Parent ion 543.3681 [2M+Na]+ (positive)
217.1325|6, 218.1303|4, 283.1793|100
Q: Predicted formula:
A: C16H24N2O
Q: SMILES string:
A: CC(C)c1ccc(C(=O)NC2CCC(N)CC2)cc1
Q: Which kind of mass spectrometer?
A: Bruker timsTOF Pro 2
Q: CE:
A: 20 eV
